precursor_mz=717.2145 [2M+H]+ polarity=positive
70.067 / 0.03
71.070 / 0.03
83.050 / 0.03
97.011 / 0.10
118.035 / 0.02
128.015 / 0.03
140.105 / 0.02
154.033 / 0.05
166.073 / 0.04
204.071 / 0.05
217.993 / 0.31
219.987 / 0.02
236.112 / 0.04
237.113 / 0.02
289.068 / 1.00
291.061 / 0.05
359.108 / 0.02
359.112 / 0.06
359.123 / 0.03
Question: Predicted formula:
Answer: C15H22N2O4S2
Question: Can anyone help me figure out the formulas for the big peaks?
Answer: 289.068 C11H17N2O3S2+; 204.071 C8H14NO3S+; 154.033 C7H8NOS+; 97.011 C5H5S+; 70.067 C4H8N+
Question: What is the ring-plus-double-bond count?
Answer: 6
Question: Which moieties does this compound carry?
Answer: amide, sulfonamide, thiophene
Question: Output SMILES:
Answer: CC(=O)NCc1ccc(S(=O)(=O)N(CC2CCOC2)C2CC2)s1
Question: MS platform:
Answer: Bruker timsTOF Pro 2
Question: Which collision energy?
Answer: 40 eV
Question: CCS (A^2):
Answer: 240.2
